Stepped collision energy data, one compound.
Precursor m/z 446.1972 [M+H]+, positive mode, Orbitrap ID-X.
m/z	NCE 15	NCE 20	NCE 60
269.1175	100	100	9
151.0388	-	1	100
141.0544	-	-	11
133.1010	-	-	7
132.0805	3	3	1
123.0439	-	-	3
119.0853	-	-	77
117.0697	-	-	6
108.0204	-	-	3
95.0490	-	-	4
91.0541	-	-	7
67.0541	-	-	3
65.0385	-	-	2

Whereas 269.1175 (C17H17O3+) is the most intense fragment under gentle conditions, 151.0388 (C8H7O3+) prevails under harsh ones.
Q: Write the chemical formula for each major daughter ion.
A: 269.1175 C17H17O3+; 151.0388 C8H7O3+; 119.0853 C9H11+
Q: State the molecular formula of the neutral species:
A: C27H27NO5
Q: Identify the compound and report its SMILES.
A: COc1ccc(C(=O)NC2(C(=O)O)Cc3ccccc3C2)cc1OCCc1cccc(C)c1
